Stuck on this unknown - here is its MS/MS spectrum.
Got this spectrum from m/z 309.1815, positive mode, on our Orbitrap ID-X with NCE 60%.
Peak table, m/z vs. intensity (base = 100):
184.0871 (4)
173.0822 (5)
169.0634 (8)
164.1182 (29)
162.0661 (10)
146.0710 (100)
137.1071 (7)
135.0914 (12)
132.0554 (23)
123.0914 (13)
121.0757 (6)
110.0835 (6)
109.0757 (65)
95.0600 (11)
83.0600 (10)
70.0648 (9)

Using [M+H]+, the arithmetic 309.1815 - 1.0073 gives 308.1742 Da for M.
Mass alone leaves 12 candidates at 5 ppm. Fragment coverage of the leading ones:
C9H24N8O2S -0.2 ppm, 38%
C13H25FN2O5 -1.7 ppm, 8%
C16H24N2O4 +2.0 ppm, 44%
C17H20N6 -2.3 ppm, 97%
C14H26F2N2OS +2.7 ppm, 38%
The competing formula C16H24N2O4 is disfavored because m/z 146.0710, explained by C17H20N6 as C8H8N3+, is not a subformula ion of it.
C17H20N6 is favoured by the fragmentation data (-2.3 ppm; RDBE 11).
Main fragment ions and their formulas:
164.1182 C9H14N3+, loss of C8H7N3
146.0710 C8H8N3+, loss of C9H13N3
135.0914 C8H11N2+, loss of C9H10N4
132.0554 C7H6N3+, loss of C10H15N3
123.0914 C7H11N2+, loss of C10H10N4
109.0757 C6H9N2+, loss of C11H12N4
95.0600 C5H7N2+, loss of C12H14N4
With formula C17H20N6, the structure that explains the spectrum is c12nccnc1nccc2CN1CCC(c2cncn2C)CC1.
